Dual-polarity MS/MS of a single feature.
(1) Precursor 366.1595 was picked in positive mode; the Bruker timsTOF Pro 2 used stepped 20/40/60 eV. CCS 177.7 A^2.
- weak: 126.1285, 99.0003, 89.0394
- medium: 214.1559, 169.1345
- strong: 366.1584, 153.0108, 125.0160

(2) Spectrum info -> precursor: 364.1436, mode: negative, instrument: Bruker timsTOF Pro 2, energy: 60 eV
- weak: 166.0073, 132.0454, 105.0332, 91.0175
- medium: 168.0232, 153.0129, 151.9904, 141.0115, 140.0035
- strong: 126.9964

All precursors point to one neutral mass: 365.1522 from 366.1595 as [M+H]+; 365.1509 from 364.1436 as [M-H]-.
Formula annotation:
C18H24ClN3O3
Q: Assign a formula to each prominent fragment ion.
from the [M+H]+ precursor, 214.1559 C10H20N3O2+, 169.1345 C9H17N2O+, 153.0108 C8H6ClO+, 125.0160 C7H6Cl+, 89.0394 C7H5+
Write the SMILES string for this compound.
O=C(NCCCC1CCNCC1)C(=O)NC1COc2ccc(Cl)cc21
